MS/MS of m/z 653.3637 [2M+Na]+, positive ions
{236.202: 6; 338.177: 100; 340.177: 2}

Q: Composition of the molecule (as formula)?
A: C16H29NO3S
Q: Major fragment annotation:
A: 338.177 C16H29NNaO3S+; 236.202 C15H26NO+
Q: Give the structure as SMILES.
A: CC(CS(C)(=O)=O)N(C)C(=O)C1CCCC2CCCCC21
Q: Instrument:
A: Bruker timsTOF Pro 2
Q: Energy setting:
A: 40 eV
Q: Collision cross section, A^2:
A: 248.4
